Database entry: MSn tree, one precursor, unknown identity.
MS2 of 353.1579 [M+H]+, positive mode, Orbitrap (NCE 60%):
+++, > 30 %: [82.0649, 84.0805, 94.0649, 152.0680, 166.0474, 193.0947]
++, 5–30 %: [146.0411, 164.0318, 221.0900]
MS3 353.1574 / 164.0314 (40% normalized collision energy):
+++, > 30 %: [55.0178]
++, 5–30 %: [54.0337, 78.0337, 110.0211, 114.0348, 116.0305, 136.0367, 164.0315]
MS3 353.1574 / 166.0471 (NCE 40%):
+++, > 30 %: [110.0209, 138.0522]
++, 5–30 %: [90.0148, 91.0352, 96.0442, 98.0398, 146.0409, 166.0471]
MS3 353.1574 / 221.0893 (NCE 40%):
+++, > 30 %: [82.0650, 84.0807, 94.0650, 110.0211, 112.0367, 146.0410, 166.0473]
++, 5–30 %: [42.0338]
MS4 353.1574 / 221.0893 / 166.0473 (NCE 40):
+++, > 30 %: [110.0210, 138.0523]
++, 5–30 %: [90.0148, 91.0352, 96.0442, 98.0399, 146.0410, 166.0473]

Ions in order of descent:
C17H20F3N4O+, minus C11H15N3 gives C6H5F3NO+
C17H20F3N4O+, minus C11H13N3 gives C6H7F3NO+
C17H20F3N4O+, minus C8H8N2 gives C9H12F3N2O+, minus C3H5N gives C6H7F3NO+
Formula: C17H19F3N4O
Smiles: N1(C2CCN(CC(F)(F)F)C2=O)CC(n2c(C)nc3ccccc32)C1
